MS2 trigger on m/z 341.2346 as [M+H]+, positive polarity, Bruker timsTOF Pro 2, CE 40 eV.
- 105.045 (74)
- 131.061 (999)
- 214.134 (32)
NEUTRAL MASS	340.2263
FORMULA	C20H28N4O
FRAGMENTS	214.134 C13H16N3+; 131.061 C8H7N2+; 105.045 C6H5N2+
GROUPS	amide; tertiary amine; pyridine; piperidine; imidazole
SMILES	O=C(CC1CCCC1)NC1CCN(Cc2cn3ccccc3n2)CC1
